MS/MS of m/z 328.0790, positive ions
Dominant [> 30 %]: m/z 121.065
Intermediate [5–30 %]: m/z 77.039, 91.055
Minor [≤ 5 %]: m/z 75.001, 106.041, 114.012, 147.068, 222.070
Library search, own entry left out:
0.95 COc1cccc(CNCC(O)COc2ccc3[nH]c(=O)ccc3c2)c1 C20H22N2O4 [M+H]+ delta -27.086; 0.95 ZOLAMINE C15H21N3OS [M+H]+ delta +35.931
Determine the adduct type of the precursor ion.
[M+H]+
MolecularFormula:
C13H17N3O3S2
Anyone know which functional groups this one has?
sulfone, methoxy, benzene ring
Structure, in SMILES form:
CCCNc1nnc(S(=O)(=O)Cc2cccc(OC)c2)s1
Instrument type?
Bruker timsTOF Pro 2
Which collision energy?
40 eV
CCS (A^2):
172.7
